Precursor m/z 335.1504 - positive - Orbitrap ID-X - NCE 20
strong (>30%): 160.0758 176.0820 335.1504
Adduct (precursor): [M+H]+. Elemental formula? C19H18N4O2. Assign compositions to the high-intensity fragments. 176.0820 C9H10N3O+, 160.0758 C10H10NO+. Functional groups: amide, lactam, benzene ring, pyridine, imidazole. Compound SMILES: Cc1ccc2ncc(C(=O)NC(C)c3ccc4c(c3)CC(=O)N4)n2c1.
